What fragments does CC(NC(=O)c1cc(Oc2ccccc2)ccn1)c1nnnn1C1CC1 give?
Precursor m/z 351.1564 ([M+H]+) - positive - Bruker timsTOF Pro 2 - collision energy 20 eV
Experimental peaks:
170.0608 15
198.0558 12
241.0979 100
351.1574 5
